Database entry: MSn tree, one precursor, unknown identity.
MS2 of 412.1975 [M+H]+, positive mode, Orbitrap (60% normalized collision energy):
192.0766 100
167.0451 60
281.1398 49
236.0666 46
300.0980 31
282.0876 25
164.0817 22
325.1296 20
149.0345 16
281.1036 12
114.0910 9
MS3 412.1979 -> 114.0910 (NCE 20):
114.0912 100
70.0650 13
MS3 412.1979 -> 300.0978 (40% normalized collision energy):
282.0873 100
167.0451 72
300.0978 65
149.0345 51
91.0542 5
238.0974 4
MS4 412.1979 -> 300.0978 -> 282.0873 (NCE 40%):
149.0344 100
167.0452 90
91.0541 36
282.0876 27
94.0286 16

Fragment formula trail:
C21H26N5O4+ -(C15H14N4O3)-> C6H12NO+
Which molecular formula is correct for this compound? C21H25N5O4. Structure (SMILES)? Cc1ccc(-n2c(=O)[nH]c3c(C(=O)NCCN4CCOCC4)cn(C)c3c2=O)cc1.
